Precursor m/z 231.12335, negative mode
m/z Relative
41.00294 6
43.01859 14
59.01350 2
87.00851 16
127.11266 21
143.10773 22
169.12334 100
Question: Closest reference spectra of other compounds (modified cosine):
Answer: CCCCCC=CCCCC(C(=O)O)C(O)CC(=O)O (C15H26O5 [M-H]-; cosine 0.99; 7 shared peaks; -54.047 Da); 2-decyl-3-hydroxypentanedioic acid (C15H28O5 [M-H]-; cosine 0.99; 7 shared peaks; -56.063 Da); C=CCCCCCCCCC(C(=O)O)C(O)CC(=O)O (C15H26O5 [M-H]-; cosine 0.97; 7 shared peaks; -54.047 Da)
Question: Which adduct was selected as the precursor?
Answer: [M-H]-
Question: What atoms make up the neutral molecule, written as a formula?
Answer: C11H20O5
Question: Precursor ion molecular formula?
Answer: C11H19O5-
Question: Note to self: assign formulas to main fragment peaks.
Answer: 169.12334 C10H17O2-, 143.10773 C8H15O2-, 127.11266 C8H15O-, 87.00851 C3H3O3-, 43.01859 C2H3O-
Question: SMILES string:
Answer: CCCCCCC(C(=O)O)C(O)CC(=O)O
Question: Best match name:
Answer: 2-hexyl-3-hydroxypentanedioic acid
Question: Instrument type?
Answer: Orbitrap ID-X
Question: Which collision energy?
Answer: NCE 30%
